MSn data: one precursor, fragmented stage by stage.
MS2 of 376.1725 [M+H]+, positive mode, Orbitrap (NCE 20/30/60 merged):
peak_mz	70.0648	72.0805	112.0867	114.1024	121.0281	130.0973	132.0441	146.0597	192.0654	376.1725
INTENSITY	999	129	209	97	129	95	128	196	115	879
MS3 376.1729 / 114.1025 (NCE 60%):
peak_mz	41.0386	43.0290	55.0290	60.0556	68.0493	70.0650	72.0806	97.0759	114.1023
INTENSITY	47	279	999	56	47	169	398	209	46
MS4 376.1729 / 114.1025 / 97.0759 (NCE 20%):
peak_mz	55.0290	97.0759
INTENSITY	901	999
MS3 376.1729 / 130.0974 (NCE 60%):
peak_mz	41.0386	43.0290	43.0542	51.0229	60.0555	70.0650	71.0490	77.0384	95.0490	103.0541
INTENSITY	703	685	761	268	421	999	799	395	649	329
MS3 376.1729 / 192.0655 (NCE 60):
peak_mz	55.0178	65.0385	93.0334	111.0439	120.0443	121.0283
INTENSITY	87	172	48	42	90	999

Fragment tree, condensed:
C16H22N7O4+, minus C11H10N4O4 gives C5H12N3+, minus H3N gives C5H9N2+
C16H22N7O4+, minus C11H10N4O3 gives C5H12N3O+
{"formula": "C16H21N7O4", "smiles": "NC(N)=NCCCC(NC(=O)CCn1nnc2ccccc2c1=O)C(=O)O"}
